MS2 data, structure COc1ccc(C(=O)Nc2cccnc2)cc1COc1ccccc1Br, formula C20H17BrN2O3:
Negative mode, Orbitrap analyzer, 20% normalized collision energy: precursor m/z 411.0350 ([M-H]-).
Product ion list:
m [5-30%]: 211.0870,239.0823,240.0896,379.0079
s [above 30% of base peak]: 78.9182,411.0350
